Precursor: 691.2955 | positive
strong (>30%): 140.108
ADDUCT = [2M+Na]+
FORMULA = C17H22N2O5
SMILES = COC(=O)Nc1cccc(C(=O)OCCN2CCCCCC2=O)c1
INSTRUMENT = Bruker timsTOF Pro 2
COLLISION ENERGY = 60 eV
CCS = 246.0
